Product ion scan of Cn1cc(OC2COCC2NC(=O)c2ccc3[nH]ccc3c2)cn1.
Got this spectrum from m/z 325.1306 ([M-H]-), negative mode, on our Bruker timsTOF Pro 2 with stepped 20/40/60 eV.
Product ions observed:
Dominant, over 30%	227.0822 325.1295
Intermediate, 5 to 30%	115.0422 116.0503 141.0456 171.0585
Minor, up to 5%	197.0732 280.0699
